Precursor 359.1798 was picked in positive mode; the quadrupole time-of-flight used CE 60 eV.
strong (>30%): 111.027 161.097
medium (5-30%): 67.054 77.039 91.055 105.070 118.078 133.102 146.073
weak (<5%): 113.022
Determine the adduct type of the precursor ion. [M+H]+. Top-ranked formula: C20H26N2O2S. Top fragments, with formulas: 161.097 C11H13O+; 146.073 C10H10O+; 133.102 C10H13+; 118.078 C9H10+; 111.027 C6H7S+; 77.039 C6H5+. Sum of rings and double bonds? 9. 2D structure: CC(NC(=O)CCNC(=O)c1ccc(C(C)(C)C)cc1)c1cccs1. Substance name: 3-[(4-tert-butylphenyl)formamido]-N-[1-(thiophen-2-yl)ethyl]propanamide.
